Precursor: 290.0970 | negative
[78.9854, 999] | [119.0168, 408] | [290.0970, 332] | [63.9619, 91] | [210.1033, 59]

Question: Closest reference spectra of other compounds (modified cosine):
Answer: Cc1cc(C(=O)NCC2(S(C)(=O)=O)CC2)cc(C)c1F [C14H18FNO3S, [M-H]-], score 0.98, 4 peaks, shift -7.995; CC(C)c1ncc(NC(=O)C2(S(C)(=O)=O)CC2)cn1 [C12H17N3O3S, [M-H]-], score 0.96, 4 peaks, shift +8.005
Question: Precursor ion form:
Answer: [M-H]-
Question: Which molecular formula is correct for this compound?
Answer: C14H17N3O2S
Question: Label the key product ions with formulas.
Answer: 119.0168 C4H7O2S-, 78.9854 CH3O2S-, 63.9619 O2S-
Question: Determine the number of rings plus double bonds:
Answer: 8
Question: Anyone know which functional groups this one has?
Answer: sulfone; benzene ring; pyrimidine
Question: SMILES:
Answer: c1cc(C)cc2c(NCC3(S(C)(=O)=O)CC3)ncnc12
Question: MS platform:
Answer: Orbitrap ID-X
Question: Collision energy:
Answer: NCE 30%
